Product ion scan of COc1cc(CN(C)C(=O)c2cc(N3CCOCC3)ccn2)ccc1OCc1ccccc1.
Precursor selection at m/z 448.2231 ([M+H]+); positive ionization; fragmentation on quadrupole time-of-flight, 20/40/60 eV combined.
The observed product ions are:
faint (≤ 5 %):
448.2241 [C26H30N3O4+]
moderate (5–30 %):
195.0813 [C14H11O+]
intense (> 30 %):
91.0548 [C7H7+]; 227.1075 [C15H15O2+]
